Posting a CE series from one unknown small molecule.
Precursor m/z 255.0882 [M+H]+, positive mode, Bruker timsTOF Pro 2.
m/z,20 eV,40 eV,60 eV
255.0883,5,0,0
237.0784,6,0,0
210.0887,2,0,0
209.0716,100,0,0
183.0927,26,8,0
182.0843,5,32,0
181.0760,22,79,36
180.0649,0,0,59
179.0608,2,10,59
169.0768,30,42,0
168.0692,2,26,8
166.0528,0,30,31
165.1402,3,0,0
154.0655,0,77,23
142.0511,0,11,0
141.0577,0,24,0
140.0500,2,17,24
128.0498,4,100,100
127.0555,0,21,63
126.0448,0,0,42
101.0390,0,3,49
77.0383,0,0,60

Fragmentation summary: 128.0498 C9H6N+; 77.0383 C6H5+. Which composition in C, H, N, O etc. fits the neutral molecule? C13H10N4O2. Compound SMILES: Cc1c(C(=O)O)nnn1-c1cccc2ncccc12.
